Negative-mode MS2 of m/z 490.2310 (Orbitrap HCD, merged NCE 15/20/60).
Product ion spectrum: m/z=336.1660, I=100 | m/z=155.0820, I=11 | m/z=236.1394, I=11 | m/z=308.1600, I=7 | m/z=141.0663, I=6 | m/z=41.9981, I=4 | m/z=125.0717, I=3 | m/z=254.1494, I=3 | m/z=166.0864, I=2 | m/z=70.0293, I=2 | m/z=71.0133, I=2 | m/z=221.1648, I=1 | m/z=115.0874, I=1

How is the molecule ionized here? [M+HCOO]-
Which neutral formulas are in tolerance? C22H31N5O5 (+0.6 ppm), C23H35N5S2 (-1.3 ppm), C23H38ClFNO2P (+3.4 ppm), C17H31F4N5O4 (+3.5 ppm); 53 CHNOPSFCl formulas within 5 ppm
State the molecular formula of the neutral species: C22H31N5O5
Exercise: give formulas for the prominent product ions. 308.1600 C15H22N3O4-; 236.1394 C12H18N3O2-; 155.0820 C7H11N2O2-
IHD? 10
Structure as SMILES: C(NC(=O)C(NC(=O)C(CC(C)C)NC(=O)OCc1ccccc1)C(C)C)C(=O)C=[N+]=[N-]
Record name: Z-Lvg-chn2
